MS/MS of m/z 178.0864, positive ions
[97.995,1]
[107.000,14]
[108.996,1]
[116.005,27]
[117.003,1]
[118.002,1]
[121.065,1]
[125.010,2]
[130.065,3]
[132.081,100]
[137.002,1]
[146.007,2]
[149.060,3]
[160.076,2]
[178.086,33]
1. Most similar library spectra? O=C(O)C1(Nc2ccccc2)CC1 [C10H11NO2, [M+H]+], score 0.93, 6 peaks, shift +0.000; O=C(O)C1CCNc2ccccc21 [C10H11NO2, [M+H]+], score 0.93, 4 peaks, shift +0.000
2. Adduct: [M+H]+
3. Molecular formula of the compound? C10H11NO2
4. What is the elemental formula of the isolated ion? C10H12NO2+
5. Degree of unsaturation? 6
6. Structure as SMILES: O=C(O)C1CNCc2ccccc21
7. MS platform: Orbitrap ID-X
8. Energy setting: NCE 20
